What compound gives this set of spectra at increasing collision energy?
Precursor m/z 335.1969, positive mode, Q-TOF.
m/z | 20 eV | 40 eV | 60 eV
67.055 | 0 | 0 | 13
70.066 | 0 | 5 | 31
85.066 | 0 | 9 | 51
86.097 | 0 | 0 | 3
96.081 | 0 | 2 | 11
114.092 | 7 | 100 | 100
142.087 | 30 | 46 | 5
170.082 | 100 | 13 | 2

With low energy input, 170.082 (C8H12NO3+) is the prominent product ion; with high energy input, 114.092 (C6H12NO+) is.
- How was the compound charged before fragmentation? [M+H]+
- Identify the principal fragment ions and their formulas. 170.082 C8H12NO3+; 142.087 C7H12NO2+; 114.092 C6H12NO+; 96.081 C6H10N+; 85.066 C5H9O+; 70.066 C4H8N+; 67.055 C5H7+
- Candidate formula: C18H26N2O4
- Structure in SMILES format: O(CC)c1cccc(CCNC(=O)CN2CCCCC(O)C2=O)c1
